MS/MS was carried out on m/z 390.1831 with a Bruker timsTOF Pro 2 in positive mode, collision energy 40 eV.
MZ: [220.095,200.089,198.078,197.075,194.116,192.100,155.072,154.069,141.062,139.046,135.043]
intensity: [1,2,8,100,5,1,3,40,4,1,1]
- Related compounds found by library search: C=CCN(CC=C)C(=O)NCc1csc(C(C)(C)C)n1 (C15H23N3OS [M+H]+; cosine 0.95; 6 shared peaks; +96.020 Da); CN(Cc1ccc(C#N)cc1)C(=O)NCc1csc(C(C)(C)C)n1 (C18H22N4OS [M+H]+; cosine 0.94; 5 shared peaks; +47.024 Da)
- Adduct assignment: [M+H]+
- Neutral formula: C18H26F3N3OS
- Main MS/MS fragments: 197.075 C9H13N2OS+; 194.116 C9H15F3N+; 154.069 C8H12NS+
- What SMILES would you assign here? CCc1nc(CCNC(=O)N2CCC(C(F)(F)F)C3(CCC3)C2)sc1C
